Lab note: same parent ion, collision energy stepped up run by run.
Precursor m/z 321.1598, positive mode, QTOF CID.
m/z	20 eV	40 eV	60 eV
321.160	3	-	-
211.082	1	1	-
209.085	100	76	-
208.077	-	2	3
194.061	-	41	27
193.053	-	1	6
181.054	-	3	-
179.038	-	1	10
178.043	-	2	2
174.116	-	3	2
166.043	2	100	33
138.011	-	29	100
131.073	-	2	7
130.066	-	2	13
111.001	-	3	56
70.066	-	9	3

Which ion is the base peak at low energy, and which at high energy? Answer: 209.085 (C11H14ClN2+) and 138.011 (C7H5ClN+), respectively.
1. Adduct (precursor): [M+H]+
2. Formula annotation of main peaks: 209.085 C11H14ClN2+, 194.061 C10H11ClN2+, 179.038 C9H8ClN2+, 166.043 C9H9ClN+, 138.011 C7H5ClN+, 130.066 C9H8N+, 111.001 C6H4Cl+
3. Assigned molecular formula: C15H21ClN6
4. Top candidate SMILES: CCCn1nnnc1CN1CCN(c2cccc(Cl)c2)CC1
